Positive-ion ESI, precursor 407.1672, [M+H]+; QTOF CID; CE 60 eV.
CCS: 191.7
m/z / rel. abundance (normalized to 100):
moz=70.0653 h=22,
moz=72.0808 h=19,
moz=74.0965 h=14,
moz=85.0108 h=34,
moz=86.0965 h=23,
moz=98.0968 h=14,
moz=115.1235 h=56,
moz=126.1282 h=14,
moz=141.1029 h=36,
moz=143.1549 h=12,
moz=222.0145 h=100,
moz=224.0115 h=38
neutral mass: 406.1594
candidate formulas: C20H27ClN4OS (+1.3 ppm), C23H20F2N4O (-1.5 ppm), C15H31ClO10 (-1.6 ppm), C21H25F2N2O2P (-5.5 ppm); 151 CHNOPSFCl formulas within 10 ppm
formula: C20H27ClN4OS
fragments: 222.0145 C11H9ClNS+, 141.1029 C7H13N2O+, 115.1235 C6H15N2+
diagnostic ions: 70.0653 = pyrrolinium (proline/pyrrolidine immonium)
smiles: CCN(CC)C1CCN(C(=O)NCCc2csc(-c3ccc(Cl)cc3)n2)C1
name: N-{2-[2-(4-chlorophenyl)-1,3-thiazol-4-yl]ethyl}-3-(diethylamino)pyrrolidine-1-carboxamide
